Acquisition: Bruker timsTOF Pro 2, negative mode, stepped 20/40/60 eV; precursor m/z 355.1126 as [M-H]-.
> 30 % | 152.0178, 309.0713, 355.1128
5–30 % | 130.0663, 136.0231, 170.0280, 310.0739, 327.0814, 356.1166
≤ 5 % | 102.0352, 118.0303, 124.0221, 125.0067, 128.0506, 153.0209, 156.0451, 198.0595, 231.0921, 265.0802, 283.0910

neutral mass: 356.1195
precursor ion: C19H19N2O3S-
formula: C19H20N2O3S
rdbe: 11
name: ethyl 2-[2-(1H-indol-3-yl)acetamido]-4,5-dimethylthiophene-3-carboxylate
smiles: c1(NC(=O)Cc2c[nH]c3ccccc23)sc(C)c(C)c1C(=O)OCC
